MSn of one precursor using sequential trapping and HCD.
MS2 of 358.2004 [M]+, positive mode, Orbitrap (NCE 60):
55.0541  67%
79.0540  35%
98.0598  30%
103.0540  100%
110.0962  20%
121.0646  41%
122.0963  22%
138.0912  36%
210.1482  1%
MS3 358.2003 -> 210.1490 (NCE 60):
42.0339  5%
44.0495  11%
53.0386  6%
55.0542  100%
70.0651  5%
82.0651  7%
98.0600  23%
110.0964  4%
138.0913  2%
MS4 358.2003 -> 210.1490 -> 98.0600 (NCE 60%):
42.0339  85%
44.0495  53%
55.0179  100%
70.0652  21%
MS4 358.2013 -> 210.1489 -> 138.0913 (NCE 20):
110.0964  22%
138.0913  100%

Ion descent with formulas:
C21H28NO4+ -(C9H8O2)-> C12H20NO2+ -(C7H12O)-> C5H8NO+
C21H28NO4+ -(C9H8O2)-> C12H20NO2+ -(C4H8O)-> C8H12NO+
1. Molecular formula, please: C21H28NO4+
2. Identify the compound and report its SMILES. C[N+]1(CC2CC2)C2CC(OC(=O)C(CO)c3ccccc3)CC1C1OC12
3. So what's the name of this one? cimetropium
